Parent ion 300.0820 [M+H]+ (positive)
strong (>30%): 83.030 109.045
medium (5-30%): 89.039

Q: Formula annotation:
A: C12H14FN3O3S
Q: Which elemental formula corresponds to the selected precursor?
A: C12H15FN3O3S+
Q: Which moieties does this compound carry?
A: sulfonamide; benzene ring; aryl fluoride
Q: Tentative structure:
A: Cc1ccc(S(=O)(=O)Nc2nnc(C(C)C)o2)cc1F
Q: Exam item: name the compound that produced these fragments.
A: 3-fluoro-4-methyl-N-[5-(propan-2-yl)-1,3,4-oxadiazol-2-yl]benzene-1-sulfonamide
Q: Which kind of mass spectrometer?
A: Bruker timsTOF Pro 2
Q: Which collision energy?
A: 60 eV
Q: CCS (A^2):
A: 166.7
